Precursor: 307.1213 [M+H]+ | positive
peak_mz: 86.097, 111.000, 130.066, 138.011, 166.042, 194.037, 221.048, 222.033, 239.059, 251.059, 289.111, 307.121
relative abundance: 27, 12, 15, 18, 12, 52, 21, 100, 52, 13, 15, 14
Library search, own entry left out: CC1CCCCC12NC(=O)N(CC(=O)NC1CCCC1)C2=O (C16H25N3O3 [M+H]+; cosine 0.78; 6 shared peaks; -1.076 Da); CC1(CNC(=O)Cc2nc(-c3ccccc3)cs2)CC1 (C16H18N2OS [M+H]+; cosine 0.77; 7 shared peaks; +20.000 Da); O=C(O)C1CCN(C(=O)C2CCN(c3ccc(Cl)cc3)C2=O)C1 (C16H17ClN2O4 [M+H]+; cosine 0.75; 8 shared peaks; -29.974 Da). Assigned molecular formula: C16H19ClN2O2. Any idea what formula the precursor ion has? C16H20ClN2O2+. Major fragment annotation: 239.059 C11H12ClN2O2+, 222.033 C11H9ClNO2+, 194.037 C10H9ClNO+. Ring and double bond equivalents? 8. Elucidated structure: CC1(C)CC1NC(=O)C1CCN(c2cccc(Cl)c2)C1=O. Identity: 1-(3-chlorophenyl)-N-[(1S)-2,2-dimethylcyclopropyl]-2-oxopyrrolidine-3-carboxamide. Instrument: Bruker timsTOF Pro 2. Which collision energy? 20/40/60 eV combined. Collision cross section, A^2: 177.1.
